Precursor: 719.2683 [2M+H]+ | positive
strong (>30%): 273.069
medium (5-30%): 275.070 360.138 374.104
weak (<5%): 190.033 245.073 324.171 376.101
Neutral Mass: 359.1304
Formula: C18H21N3O3S
Fragments: 360.138 C18H22N3O3S+, 273.069 C14H13N2O2S+
Smiles: CCc1ncc(C(=O)Nc2ccc(C)c(C(=O)N3CCOCC3)c2)s1
Instrument: Bruker timsTOF Pro 2
Collision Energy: 60 eV
Ccs: 261.7
